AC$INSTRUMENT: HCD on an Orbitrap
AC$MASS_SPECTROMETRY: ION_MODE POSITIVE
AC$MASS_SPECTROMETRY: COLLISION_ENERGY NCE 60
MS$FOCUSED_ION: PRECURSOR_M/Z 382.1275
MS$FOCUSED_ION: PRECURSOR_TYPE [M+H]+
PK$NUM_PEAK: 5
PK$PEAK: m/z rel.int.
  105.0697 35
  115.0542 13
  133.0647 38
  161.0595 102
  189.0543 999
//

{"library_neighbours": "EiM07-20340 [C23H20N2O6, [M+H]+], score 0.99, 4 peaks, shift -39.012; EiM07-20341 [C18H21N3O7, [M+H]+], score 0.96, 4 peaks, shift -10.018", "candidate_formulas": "C11H25FNO10P (+0.6 ppm), C14H16FN7O5 (+1.4 ppm), C10H21ClN9O3P (+2.3 ppm), C21H19NO6 (-2.7 ppm), C22H23NOS2 (-4.9 ppm); 65 CHNOPSFCl formulas within 5 ppm", "formula": "C21H19NO6", "precursor_ion": "C21H20NO6+", "class": "Organic acids and derivatives / Carboxylic acids and derivatives", "smiles": "Cc1c(CC(=O)NC(Cc2ccccc2)C(=O)O)c(=O)oc2cc(O)ccc12", "name": "EiM07-28439"}
